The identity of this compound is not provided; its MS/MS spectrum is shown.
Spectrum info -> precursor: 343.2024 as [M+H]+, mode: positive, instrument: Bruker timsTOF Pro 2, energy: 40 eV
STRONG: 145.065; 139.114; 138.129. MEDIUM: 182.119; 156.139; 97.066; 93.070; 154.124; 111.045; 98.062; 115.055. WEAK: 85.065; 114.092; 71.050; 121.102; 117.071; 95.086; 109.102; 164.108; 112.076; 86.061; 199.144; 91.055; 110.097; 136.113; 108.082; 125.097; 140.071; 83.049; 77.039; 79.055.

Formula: C20H26N2O3
Smiles: Cc1oc2ccccc2c1CNC(=O)N1CC(C)(C)C1C1CCCO1
